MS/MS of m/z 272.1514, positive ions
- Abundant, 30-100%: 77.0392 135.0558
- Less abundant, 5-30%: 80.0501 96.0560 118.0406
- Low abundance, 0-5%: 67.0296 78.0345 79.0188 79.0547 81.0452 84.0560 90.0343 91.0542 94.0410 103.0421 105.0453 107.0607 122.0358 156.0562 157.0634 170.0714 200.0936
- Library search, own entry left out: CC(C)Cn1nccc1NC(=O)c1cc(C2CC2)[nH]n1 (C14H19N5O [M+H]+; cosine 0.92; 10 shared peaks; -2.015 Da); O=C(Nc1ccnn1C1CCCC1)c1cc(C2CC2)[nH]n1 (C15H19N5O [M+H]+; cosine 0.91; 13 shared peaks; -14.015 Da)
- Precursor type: [M+H]+
- Uncharged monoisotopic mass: 271.1433
- Deduce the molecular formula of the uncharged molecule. C14H17N5O
- For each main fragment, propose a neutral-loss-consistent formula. 135.0558 C7H7N2O+; 118.0406 C6H4N3+; 96.0560 C4H6N3+; 84.0560 C3H6N3+
- The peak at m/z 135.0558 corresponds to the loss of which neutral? C7H11N3
- Which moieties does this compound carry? amide, pyrazole
- Candidate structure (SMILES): O=C(Nc1ccnn1CC1CC1)c1cc(C2CC2)[nH]n1
- Which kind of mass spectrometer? Bruker timsTOF Pro 2
- Which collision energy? 60 eV
- Collision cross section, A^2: 169.3
